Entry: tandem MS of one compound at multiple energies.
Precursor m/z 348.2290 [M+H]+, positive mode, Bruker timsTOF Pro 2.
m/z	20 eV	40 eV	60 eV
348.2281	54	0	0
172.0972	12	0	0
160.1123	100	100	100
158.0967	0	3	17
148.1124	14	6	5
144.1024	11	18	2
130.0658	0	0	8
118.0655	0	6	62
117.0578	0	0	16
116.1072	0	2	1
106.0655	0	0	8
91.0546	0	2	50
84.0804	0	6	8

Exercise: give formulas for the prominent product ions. 172.0972 C8H14NO3+; 160.1123 C11H14N+; 158.0967 C11H12N+; 148.1124 C10H14N+; 144.1024 C7H14NO2+; 118.0655 C8H8N+; 117.0578 C8H7N+; 91.0546 C7H7+
Neutral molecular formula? C19H29N3O3
In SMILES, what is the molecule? COCC(=O)NC(C(=O)NCc1ccccc1N1CCCC1)C(C)C
Compound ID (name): (2S)-2-(2-methoxyacetamido)-3-methyl-N-{[2-(pyrrolidin-1-yl)phenyl]methyl}butanamide
